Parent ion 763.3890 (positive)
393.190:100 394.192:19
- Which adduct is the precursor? [2M+Na]+
- What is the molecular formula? C20H26N4O3
- What's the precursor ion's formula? C40H52N8NaO6+
- What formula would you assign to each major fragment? 393.190 C20H26N4NaO3+
- Instrument: Bruker timsTOF Pro 2
- Energy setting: 20/40/60 eV combined
- CCS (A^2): 270.9
